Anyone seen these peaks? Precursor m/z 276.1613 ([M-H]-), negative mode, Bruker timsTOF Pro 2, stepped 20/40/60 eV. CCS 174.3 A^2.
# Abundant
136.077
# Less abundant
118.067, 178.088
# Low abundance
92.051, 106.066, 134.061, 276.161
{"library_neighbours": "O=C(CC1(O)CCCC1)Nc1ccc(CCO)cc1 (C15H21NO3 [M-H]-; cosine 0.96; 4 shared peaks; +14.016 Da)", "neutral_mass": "277.1678", "formula": "C16H23NO3", "fragments": "178.088 C10H12NO2-, 136.077 C8H10NO-, 118.067 C8H8N-", "smiles": "O=C(CC1(O)CCCCC1)Nc1ccc(CCO)cc1"}
